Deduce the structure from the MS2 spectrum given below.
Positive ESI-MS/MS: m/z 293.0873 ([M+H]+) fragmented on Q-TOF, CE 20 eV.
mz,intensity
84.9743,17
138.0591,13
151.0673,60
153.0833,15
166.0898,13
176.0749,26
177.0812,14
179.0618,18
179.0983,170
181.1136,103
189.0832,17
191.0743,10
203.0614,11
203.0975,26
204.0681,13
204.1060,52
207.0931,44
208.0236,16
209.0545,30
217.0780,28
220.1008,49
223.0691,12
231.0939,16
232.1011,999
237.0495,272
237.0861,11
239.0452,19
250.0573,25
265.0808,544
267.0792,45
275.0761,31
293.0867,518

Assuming [M+H]+, what neutral mass results? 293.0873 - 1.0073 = 292.0800 Da.
Against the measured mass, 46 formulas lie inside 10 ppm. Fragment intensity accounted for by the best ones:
C15H17ClN2S -0.3 ppm, 69%
C13H13FN4OS +2.1 ppm, 92%
C15H14ClFN2O +7.4 ppm, 58%
C14H14FN2O2P +8.0 ppm, 61%
Peak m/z 179.0983 is consistent with C10H12FN2+, a subformula of C13H13FN4OS but not of C15H17ClN2S.
Given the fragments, C13H13FN4OS is the most plausible formula (+2.1 ppm; RDBE 9).
Observed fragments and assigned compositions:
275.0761 C13H12FN4S+, loss of water (H2O)
207.0931 C11H12FN2O+, loss of C2H2N2S
181.1136 C10H14FN2+, loss of C3N2OS
179.0983 C10H12FN2+, loss of C3H2N2OS
151.0673 C8H8FN2+, loss of C5H6N2OS
Everything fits 7-fluoro-5-methyl-1-(1,2,3-thiadiazole-4-carbonyl)-2,3,4,5-tetrahydro-1H-1,5-benzodiazepine, C13H13FN4OS, SMILES CN1CCCN(C(=O)c2csnn2)c2ccc(F)cc21.
